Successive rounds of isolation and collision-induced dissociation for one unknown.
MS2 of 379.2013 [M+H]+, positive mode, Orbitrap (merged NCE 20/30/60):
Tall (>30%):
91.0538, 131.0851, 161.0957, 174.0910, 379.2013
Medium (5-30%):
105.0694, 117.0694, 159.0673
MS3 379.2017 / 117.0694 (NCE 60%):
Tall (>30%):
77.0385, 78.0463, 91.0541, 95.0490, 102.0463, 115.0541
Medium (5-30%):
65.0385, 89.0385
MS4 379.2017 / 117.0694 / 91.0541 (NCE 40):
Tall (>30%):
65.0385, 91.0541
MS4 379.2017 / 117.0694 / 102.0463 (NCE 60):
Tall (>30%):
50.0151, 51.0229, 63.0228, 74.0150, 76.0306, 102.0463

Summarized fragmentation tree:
C23H27N2O3+, minus C14H18N2O3 gives C9H9+, minus C2H2 gives C7H7+
C23H27N2O3+, minus C14H18N2O3 gives C9H9+, minus CH3 gives C8H6+
FORMULA	C23H26N2O3
SMILES	COc1ccc2[nH]cc(CCNC(=O)C3(c4ccccc4)CCOCC3)c2c1
NAME	N-[2-(5-methoxy-1H-indol-3-yl)ethyl]-4-phenyltetrahydro-2H-pyran-4-carboxamide
